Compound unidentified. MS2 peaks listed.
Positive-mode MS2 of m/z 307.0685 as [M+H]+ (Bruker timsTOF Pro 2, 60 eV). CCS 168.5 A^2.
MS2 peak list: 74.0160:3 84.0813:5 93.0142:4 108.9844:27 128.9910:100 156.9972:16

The [M+H]+ assignment implies a neutral mass of 307.0685 - 1.0073 = 306.0612 Da.
75 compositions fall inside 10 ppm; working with C12H16ClFN2O2S (+2.3 ppm; RDBE 5).
Consistent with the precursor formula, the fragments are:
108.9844 C6H2Cl+, loss of C6H15FN2O2S
93.0142 C6H2F+, loss of C6H15ClN2O2S
84.0813 C5H10N+, loss of C7H7ClFNO2S; tetrahydropyridinium (piperidine type)
Cleaved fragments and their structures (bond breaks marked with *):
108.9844 *c1ccc(*)c(Cl)c1
93.0142 *c1ccc(F)c(*)c1
These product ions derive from c1(Cl)cc(S(=O)(=O)N2CCCCC2CN)ccc1F, molecular formula C12H16ClFN2O2S.
FYI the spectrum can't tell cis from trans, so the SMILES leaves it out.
